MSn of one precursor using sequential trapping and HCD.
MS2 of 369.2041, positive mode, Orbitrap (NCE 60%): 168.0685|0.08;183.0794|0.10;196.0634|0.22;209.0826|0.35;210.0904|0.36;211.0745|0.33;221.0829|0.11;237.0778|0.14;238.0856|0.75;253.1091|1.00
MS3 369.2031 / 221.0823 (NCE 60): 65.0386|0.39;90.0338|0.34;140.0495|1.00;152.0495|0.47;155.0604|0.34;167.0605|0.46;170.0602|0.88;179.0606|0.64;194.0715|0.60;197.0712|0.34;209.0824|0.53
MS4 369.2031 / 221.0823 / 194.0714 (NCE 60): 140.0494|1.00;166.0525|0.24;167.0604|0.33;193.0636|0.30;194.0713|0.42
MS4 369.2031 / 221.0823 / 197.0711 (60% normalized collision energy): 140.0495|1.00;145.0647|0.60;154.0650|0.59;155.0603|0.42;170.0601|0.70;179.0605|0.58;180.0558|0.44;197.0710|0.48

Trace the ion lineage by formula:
C19H25N6O2+, minus C6H16N2O2 gives C13H9N4+, minus CHN gives C12H8N3+
{"adduct": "[M+H]+", "formula": "C19H24N6O2", "smiles": "n12ccc(CN3CCC(N)C(O)C3)c1c(Nc1cccc(OC)c1)ncn2"}
